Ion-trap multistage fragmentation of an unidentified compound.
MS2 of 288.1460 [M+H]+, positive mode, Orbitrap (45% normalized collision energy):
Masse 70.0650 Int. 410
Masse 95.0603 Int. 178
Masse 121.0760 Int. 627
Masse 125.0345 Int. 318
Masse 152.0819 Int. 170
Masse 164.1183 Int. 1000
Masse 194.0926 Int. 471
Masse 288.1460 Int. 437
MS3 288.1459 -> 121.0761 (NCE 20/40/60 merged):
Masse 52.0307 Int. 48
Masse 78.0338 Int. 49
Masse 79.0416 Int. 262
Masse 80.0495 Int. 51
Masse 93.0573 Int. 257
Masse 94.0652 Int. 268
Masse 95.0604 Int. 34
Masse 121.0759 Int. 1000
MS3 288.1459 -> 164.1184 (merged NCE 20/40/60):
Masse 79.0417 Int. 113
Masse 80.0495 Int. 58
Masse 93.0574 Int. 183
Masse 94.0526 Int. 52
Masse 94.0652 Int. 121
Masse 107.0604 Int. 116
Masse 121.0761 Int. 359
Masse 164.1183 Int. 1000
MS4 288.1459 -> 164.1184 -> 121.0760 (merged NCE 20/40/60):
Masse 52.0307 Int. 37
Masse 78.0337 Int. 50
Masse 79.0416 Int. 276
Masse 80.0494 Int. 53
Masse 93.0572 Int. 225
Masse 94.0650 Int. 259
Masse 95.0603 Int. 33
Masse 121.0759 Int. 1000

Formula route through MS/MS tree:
C14H18N5O2+ -(C7H9N3O2)-> C7H9N2+
C14H18N5O2+ -(C5H4N2O2)-> C9H14N3+ -(C2H5N)-> C7H9N2+
1. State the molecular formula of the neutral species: C14H17N5O2
2. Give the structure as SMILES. Cn1c(C(=O)N2CCN(c3ccncc3)CC2)c[nH]c1=O
